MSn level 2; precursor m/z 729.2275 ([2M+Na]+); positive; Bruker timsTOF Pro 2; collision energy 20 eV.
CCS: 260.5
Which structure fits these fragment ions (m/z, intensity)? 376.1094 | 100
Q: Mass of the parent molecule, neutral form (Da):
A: 353.1187
Q: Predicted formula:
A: C16H17F2N3O4
